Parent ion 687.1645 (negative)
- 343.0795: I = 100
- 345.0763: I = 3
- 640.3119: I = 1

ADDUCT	[2M-H]-
FORMULA	C14H20N2O4S2
PRECURSOR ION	C28H39N4O8S4-
INSTRUMENT	Bruker timsTOF Pro 2
COLLISION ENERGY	20 eV
CCS	245.3
